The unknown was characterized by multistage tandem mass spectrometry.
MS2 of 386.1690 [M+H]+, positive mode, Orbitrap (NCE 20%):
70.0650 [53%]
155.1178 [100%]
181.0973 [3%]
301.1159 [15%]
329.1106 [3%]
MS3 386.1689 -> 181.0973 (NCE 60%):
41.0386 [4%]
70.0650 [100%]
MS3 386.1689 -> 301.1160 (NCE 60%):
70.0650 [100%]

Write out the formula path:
C18H23F3N3O3+ -(C9H10F3NO)-> C9H13N2O2+
C18H23F3N3O3+ -(C4H7NO)-> C14H16F3N2O2+
{"formula": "C18H22F3N3O3", "smiles": "O=C(NC1CC1)C1CCCN1C(=O)NCCc1ccc(OC(F)(F)F)cc1"}
